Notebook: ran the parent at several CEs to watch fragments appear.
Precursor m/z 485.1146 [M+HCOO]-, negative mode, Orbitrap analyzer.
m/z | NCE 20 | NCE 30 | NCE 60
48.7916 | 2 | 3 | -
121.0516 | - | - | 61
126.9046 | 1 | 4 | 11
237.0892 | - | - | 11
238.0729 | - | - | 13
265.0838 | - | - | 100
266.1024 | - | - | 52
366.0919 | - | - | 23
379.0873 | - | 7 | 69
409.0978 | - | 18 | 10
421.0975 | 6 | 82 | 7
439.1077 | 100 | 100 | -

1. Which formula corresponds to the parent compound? C21H18ClFN6O2
2. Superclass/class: Diazines / Pyrimidines and pyrimidine derivatives
3. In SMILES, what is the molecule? Cn1nccc1Nc1nccc(-c2ccn(C(CO)c3ccc(Cl)c(F)c3)c(=O)c2)n1
4. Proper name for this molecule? Ravoxertinib
